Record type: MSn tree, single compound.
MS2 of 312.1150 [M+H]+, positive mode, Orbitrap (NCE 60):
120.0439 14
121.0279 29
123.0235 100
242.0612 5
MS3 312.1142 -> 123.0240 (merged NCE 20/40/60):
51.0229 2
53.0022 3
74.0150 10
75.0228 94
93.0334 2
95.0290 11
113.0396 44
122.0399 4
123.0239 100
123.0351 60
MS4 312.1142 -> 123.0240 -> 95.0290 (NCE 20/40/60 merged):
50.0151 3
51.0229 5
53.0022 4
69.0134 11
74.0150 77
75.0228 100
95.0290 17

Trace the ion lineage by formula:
C17H15FN3O2+ -(C10H11N3O)-> C7H4FO+ -(CO)-> C6H4F+
Q: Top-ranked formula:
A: C17H14FN3O2
Q: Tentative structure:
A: CCc1nnc(-c2ccc(NC(=O)c3ccc(F)cc3)cc2)o1
